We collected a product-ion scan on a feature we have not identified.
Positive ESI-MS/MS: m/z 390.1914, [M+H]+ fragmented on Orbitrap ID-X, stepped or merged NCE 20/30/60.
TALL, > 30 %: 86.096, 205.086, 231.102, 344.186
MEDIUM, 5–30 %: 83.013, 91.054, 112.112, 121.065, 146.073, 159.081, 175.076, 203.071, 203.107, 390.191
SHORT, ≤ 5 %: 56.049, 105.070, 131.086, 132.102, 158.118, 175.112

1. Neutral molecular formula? C21H27NO6
2. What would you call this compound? EiM07-16861
3. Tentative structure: CCc1cc(=O)oc2c(C)c(OC(C)C(=O)NC(CC(C)C)C(=O)O)ccc12
